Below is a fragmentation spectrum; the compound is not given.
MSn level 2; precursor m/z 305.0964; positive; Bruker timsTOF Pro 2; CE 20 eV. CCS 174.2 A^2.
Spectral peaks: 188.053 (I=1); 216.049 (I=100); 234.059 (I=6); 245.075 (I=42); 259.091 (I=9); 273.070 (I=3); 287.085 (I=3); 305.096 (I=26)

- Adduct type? [M+H]+
- PRECURSOR_FORMULA: C15H17N2O3S+
- Main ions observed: 273.070 C14H13N2O2S+; 259.091 C14H15N2OS+; 245.075 C13H13N2OS+; 216.049 C12H10NOS+
- what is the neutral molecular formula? C15H16N2O3S
- What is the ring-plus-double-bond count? 9
- Structure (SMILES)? CCc1ccc(-c2nc(C(=O)NCC(=O)OC)cs2)cc1
